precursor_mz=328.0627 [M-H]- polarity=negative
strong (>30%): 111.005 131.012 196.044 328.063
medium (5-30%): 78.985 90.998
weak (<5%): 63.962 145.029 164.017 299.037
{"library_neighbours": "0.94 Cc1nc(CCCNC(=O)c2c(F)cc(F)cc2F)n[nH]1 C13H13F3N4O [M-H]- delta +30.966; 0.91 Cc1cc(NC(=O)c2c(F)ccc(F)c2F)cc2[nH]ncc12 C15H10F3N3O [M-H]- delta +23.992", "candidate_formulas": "C11H20ClNO6S (0.0 ppm), C17H12FNO5 (+0.1 ppm), C15H14F3NO2S (+0.7 ppm); 78 CHNOPSFCl formulas within 10 ppm", "formula": "C15H14F3NO2S", "smiles": "Cc1ccc(NCc2cc(F)c(F)c(F)c2)cc1S(C)(=O)=O", "name": "3-methanesulfonyl-4-methyl-N-[(3,4,5-trifluorophenyl)methyl]aniline", "instrument": "Bruker timsTOF Pro 2", "collision_energy": "20/40/60 eV combined", "ccs": "172.2"}
